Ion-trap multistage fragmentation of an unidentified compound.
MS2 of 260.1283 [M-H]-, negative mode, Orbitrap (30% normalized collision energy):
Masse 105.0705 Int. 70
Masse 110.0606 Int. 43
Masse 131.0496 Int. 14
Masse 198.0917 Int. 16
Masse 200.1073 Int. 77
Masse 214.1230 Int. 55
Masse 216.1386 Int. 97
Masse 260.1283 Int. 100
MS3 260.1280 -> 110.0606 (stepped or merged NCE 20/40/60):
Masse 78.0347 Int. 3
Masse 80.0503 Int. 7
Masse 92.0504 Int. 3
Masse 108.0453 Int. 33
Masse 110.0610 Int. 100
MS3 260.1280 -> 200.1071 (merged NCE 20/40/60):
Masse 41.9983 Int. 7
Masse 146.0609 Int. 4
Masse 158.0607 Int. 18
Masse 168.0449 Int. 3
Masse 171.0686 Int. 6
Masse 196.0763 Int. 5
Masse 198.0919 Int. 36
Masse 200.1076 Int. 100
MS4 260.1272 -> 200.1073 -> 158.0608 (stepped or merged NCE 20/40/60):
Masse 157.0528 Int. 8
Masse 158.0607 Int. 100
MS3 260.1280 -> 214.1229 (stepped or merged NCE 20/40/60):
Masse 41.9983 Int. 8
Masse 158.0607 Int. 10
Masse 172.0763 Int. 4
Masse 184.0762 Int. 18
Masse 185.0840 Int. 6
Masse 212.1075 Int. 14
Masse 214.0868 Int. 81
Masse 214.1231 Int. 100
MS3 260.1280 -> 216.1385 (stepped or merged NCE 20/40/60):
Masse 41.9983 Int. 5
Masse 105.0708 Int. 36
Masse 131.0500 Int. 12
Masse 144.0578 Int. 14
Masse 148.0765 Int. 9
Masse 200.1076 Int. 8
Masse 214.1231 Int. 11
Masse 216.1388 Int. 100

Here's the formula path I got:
C15H18NO3- -(C9H10O2)-> C6H8NO-
C15H18NO3- -(C2H4O2)-> C13H14NO- -(C3H6)-> C10H8NO-
C15H18NO3- -(CH2O2)-> C14H16NO-
C15H18NO3- -(CO2)-> C14H18NO-
FORMULA	C15H19NO3
NAME	1-(2,3-DIMETHYLBENZOYL)PIPERIDINE-2-CARBOXYLIC ACID
SMILES	C1CCCC(C(=O)O)N1C(=O)c1cccc(C)c1C
